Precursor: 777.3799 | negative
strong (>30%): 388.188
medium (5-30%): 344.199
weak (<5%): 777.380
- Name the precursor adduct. [2M-H]-
- Determine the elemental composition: C20H27N3O5
- double_bond_equivalents: 9
- Translate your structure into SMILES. COc1ccc(C(NC(=O)C2CCCN(C(=O)N3CCCC3)C2)C(=O)O)cc1
- Which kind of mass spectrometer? Bruker timsTOF Pro 2
- Energy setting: 20 eV
- Collision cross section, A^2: 274.6
